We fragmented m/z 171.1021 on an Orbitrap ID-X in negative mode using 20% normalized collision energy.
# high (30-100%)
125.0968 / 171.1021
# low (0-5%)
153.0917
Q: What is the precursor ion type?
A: [M-H]-
Q: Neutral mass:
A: 172.1099
Q: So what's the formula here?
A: C9H16O3
Q: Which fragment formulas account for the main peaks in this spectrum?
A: 125.0968 C8H13O-
Q: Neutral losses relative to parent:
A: CH2O2 (formic acid (or H2O + CO)) to 125.0968
Q: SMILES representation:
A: O=C(O)C(O)CC1CCCCC1
